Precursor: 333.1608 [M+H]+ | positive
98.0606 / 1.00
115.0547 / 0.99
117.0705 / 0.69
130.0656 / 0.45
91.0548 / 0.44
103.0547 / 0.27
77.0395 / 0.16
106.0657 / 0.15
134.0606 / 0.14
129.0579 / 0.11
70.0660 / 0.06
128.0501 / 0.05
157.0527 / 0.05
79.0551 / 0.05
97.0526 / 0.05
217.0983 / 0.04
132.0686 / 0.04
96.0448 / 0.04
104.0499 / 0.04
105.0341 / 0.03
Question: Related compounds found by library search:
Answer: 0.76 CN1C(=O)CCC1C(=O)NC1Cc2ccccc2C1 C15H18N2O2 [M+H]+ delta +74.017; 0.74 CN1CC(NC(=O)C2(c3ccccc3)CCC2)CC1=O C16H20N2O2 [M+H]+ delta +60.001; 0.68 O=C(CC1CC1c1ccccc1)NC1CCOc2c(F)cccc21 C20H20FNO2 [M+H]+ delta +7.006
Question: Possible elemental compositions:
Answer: C16H23F3N2S (+0.4 ppm), C21H20N2O2 (+3.1 ppm), C11H26F2N4OS2 (+5.8 ppm); 51 CHNOPSFCl formulas within 10 ppm
Question: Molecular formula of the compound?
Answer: C21H20N2O2
Question: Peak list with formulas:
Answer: 117.0705 C9H9+, 115.0547 C9H7+, 98.0606 C5H8NO+
Question: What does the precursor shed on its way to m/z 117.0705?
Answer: C12H12N2O2
Question: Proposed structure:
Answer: Cc1nc(C)c(C(=O)N(c2ccccc2)C2Cc3ccccc3C2)o1
Question: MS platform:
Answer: Bruker timsTOF Pro 2
Question: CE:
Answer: 60 eV
Question: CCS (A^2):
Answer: 181.7
